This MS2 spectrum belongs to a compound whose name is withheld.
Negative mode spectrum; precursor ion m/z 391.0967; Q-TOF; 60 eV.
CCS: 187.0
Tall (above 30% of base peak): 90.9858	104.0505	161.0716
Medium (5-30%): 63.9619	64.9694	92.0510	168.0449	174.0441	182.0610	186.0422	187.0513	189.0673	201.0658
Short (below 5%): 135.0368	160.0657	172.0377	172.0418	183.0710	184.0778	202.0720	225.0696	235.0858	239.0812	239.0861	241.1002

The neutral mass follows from [M-H]- as 391.0967 + 1.0073 = 392.1040 Da.
Considering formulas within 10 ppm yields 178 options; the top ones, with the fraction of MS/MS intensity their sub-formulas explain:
C18H20N2O6S -0.6 ppm, 100%
C14H16F4N6OS -0.7 ppm, 92%
C12H21N6O5PS +2.0 ppm, 100%
Coverage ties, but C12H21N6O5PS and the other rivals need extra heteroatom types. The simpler C18H20N2O6S is right (-0.6 ppm; RDBE 10).
Given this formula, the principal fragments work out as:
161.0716 C9H9N2O-, loss of C9H10O5S
104.0505 C7H6N-, loss of C11H13NO6S
90.9858 C2H3O2S-, loss of C16H16N2O4
64.9694 HO2S-, loss of C18H18N2O4
63.9619 O2S-, loss of C18H19N2O4
Fragment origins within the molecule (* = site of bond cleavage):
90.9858 *CCS(*)(=O)=O
The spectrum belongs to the C18H20N2O6S compound Cc1oc(CN(C)C(=O)c2cccc(N3CCCS3(=O)=O)c2)cc1C(=O)O.
